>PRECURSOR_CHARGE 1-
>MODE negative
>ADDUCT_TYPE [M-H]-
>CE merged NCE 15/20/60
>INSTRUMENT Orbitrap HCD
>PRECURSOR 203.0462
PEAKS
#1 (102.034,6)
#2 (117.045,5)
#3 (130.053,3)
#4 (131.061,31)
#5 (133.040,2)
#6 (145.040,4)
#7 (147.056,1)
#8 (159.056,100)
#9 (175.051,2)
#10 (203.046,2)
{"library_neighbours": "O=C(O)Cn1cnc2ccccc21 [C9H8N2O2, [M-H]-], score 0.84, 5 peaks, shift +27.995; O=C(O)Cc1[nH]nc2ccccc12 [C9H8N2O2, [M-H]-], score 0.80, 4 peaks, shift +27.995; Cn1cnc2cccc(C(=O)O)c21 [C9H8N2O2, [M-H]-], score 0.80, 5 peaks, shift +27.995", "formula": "C10H8N2O3", "fragments": "159.056 C9H7N2O-; 131.061 C8H7N2-; 117.045 C7H5N2-", "groups": "carboxylic acid; benzene ring", "smiles": "O=C(O)Cn1c(=O)cnc2ccccc21"}
